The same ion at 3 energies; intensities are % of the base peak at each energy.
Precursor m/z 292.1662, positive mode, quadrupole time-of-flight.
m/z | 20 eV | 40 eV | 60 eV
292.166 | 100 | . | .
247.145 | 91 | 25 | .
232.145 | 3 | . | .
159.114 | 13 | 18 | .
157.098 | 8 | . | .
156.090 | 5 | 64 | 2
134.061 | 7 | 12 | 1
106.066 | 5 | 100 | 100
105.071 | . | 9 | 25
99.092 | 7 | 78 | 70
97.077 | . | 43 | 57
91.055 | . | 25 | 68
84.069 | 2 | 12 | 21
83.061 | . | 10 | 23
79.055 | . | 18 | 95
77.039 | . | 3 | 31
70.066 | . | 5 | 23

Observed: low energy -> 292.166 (C15H22N3O3+) base peak; high energy -> 106.066 (C7H8N+) base peak.
- What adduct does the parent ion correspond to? [M+H]+
- Exercise: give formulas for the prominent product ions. 247.145 C14H19N2O2+; 159.114 C7H15N2O2+; 156.090 C7H12N2O2+; 134.061 C8H8NO+; 106.066 C7H8N+; 99.092 C5H11N2+; 97.077 C5H9N2+; 91.055 C7H7+
- Chemical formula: C15H21N3O3
- Tentative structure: COC(=O)CN1CCN(C(C(N)=O)c2ccccc2)CC1
